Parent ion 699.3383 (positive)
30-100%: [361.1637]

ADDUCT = [2M+Na]+
NEUTRAL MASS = 338.1743
FORMULA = C19H22N4O2
INSTRUMENT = Bruker timsTOF Pro 2
COLLISION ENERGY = stepped 20/40/60 eV
CCS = 278.0
